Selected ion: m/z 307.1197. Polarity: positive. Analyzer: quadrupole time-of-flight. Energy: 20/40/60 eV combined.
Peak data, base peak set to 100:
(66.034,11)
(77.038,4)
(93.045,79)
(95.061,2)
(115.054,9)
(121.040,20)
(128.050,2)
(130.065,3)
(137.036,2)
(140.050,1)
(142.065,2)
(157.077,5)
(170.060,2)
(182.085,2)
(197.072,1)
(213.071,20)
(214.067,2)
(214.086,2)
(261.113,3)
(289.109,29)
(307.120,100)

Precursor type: [M+H]+
Formula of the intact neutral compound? C17H14N4O2
Can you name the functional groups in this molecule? amide, benzene ring, pyridine
Assigned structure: Cc1cnc(C(=O)Nc2cccnc2Oc2ccccc2)cn1
